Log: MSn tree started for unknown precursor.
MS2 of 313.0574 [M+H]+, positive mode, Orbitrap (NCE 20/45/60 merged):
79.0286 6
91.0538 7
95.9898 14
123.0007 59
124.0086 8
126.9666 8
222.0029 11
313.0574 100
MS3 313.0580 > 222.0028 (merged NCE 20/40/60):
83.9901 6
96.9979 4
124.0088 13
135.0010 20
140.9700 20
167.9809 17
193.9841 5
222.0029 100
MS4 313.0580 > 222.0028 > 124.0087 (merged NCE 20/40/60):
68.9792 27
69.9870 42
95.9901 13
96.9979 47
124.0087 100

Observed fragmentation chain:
C15H13N4S2+ -(C7H7)-> C8H6N4S2+
Which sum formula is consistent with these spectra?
C15H12N4S2
Proposed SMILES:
c1ccc(CCc2nnc3sc(-c4cccs4)nn23)cc1
